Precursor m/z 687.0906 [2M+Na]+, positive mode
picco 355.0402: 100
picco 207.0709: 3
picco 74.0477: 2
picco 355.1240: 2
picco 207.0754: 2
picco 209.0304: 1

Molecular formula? C12H16N2O5S2. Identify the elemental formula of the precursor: C24H32N4NaO10S4+. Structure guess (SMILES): O=C(O)C1CCCN(C(=O)CNS(=O)(=O)c2cccs2)C1. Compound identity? 1-[2-(thiophene-2-sulfonamido)acetyl]piperidine-3-carboxylic acid. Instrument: Bruker timsTOF Pro 2. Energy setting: 60 eV. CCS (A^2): 237.0.
